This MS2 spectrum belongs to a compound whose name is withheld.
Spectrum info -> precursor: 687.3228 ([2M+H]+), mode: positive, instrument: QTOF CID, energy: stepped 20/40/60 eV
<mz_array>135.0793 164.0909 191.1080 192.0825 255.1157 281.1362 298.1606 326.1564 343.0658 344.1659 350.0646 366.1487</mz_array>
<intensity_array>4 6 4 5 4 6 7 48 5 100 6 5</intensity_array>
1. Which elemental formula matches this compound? C20H22FNO3
2. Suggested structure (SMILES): CC(Oc1cccc(CO)c1)C(=O)N1CCCC1c1cccc(F)c1
